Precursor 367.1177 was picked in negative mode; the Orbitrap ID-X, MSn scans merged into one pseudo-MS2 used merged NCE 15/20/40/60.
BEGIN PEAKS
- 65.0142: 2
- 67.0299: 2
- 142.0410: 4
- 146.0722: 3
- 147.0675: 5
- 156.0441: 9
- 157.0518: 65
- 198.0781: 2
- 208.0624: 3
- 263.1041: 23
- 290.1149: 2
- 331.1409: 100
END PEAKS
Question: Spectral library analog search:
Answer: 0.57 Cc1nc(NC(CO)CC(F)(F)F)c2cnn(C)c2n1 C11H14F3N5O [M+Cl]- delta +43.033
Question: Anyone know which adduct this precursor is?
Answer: [M+Cl]-
Question: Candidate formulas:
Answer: C16H20N4O4 (-0.5 ppm), C13H24ClF3N2O2 (+1.4 ppm), C15H24O8 (+3.6 ppm), C13H26F2O5S (+4.2 ppm), C17H16N8 (-4.5 ppm); 25 CHNOPSFCl formulas within 5 ppm
Question: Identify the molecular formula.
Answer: C17H16N8
Question: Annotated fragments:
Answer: 331.1409 C17H15N8-, 208.0624 C11H6N5-, 157.0518 C8H5N4-, 156.0441 C8H4N4-
Question: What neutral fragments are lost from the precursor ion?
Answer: ClH (hydrogen chloride) to 331.1409
Question: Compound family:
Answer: Benzimidazoles
Question: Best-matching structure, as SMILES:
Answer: c1cc(Nc2cc(C3CC3)[nH]n2)nc(Nc2ccc3nc[nH]c3c2)n1
